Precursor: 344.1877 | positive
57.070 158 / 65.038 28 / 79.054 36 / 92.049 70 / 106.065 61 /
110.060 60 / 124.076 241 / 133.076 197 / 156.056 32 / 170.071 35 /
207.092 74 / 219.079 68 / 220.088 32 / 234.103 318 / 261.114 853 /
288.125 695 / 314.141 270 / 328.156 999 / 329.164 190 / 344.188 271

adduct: [M+H]+
neutral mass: 343.1797
formula: C21H21N5
fragments: 329.164 C20H19N5+; 328.156 C20H18N5+; 314.141 C19H16N5+; 288.125 C17H14N5+; 234.103 C15H12N3+; 219.079 C14H9N3+; 92.049 C6H6N+; 57.070 C4H9+
smiles: Cc1cccc(-c2[nH]c(C(C)(C)C)nc2-c2ccc3nccnc3c2)n1
instrument: Orbitrap ID-X
collision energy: NCE 60
